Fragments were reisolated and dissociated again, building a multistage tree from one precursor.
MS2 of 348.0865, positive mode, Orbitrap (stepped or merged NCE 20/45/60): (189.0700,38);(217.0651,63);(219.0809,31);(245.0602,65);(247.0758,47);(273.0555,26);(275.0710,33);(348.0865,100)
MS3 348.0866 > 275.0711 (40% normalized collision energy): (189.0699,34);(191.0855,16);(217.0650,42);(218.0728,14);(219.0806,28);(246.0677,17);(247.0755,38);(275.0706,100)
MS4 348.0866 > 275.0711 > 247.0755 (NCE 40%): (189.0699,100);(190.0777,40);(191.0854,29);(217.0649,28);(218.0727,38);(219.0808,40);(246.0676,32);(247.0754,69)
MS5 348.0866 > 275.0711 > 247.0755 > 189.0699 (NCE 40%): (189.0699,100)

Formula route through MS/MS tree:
C20H14NO5+ -(C2H3NO2)-> C18H11O3+ -(CO)-> C17H11O2+ -(C2H2O2)-> C15H9+
- Adduct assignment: [M+H]+
- Identify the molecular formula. C20H13NO5
- Write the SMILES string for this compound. O=C1NCc2c1cc1ccc3c(c1c2-c1ccc2c(c1)OCO2)OCO3
- Assigned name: Helioxanthin derivative 5-4-2
